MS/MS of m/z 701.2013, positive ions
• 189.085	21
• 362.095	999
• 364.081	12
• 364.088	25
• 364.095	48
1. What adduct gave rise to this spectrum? [2M+Na]+
2. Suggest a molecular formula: C15H18FN3O3S
3. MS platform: Bruker timsTOF Pro 2
4. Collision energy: 40 eV
5. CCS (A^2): 251.9
